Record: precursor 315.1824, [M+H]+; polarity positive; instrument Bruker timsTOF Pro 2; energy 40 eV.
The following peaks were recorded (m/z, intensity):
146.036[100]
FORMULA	C17H22N4O2
GROUPS	amide, pyrazole
SMILES	O=C(c1cnn2ncccc12)N(CC1CCCO1)C1CCCC1
